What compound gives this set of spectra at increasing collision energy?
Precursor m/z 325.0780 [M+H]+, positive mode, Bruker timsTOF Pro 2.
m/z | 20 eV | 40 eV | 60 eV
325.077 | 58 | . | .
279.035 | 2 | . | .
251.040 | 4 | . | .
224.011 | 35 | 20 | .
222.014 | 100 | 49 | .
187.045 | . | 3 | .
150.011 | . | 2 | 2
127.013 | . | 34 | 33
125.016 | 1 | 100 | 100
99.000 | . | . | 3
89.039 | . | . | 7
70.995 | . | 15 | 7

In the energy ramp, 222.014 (C11H9ClNS+) starts as the base peak and 125.016 (C7H6Cl+) ends as it.
fragments: 222.014 C11H9ClNS+, 125.016 C7H6Cl+
formula: C15H17ClN2O2S
smiles: CCOCC(=O)NCc1csc(Cc2ccc(Cl)cc2)n1
